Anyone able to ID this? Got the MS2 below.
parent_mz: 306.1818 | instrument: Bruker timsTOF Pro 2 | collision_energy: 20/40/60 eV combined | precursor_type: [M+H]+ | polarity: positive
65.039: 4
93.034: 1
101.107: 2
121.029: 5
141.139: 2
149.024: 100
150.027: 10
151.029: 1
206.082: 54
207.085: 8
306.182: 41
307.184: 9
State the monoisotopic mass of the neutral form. 305.1739
MolecularFormula: C16H23N3O3
What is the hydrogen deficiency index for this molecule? 7
Does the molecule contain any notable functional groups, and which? amide; tertiary amine; benzene ring; piperazine
Structure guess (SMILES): CC(CNC(=O)c1cccc2c1OCO2)N1CCN(C)CC1
Name: N-[2-(4-methylpiperazin-1-yl)propyl]-1,3-dioxaindane-4-carboxamide
